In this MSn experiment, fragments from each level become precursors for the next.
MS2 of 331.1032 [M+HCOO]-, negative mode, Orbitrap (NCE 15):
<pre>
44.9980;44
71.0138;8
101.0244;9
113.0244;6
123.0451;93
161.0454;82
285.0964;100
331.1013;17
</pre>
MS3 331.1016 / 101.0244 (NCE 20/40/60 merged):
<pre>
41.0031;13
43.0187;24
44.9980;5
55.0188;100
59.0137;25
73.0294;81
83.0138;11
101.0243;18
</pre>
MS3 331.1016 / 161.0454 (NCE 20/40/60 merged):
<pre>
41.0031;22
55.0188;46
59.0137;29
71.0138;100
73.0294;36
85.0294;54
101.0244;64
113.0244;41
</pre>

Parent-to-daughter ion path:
C14H19O9-, minus C10H14O6 gives C4H5O3-
C14H19O9-, minus C8H10O4 gives C6H9O5-
Q: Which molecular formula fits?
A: C13H18O7
Q: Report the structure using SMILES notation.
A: Cc1cc(O)cc(OC2OC(CO)C(O)C(O)C2O)c1
Q: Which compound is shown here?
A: Orcinol glucoside
